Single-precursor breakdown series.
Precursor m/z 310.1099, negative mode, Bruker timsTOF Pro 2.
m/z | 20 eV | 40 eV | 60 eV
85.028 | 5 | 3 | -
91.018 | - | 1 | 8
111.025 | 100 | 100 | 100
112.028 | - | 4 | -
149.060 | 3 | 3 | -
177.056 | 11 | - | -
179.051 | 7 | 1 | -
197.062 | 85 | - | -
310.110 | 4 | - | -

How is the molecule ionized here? [M-H]-
Neutral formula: C15H18FNO5
State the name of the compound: 4-[2-(2-fluorophenoxy)butanoyl]morpholine-3-carboxylic acid
Annotated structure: CCC(Oc1ccccc1F)C(=O)N1CCOCC1C(=O)O
